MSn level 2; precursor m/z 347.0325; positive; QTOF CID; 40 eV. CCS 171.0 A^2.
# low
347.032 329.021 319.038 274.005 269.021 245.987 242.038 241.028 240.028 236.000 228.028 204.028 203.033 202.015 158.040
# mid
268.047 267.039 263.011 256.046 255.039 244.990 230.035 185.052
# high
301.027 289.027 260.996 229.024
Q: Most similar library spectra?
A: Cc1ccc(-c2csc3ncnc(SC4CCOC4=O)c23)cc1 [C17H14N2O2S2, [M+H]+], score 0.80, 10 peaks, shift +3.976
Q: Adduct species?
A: [M+H]+
Q: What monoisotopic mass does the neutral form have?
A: 346.0246
Q: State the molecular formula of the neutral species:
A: C16H11FN2O2S2
Q: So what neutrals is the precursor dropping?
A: CH2O2 (formic acid (or H2O + CO)) to 301.027
Q: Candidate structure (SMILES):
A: O=C1OCCC1Sc1ncnc2scc(-c3ccc(F)cc3)c12
Q: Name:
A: 3-{[5-(4-fluorophenyl)thieno[2,3-d]pyrimidin-4-yl]sulfanyl}oxolan-2-one
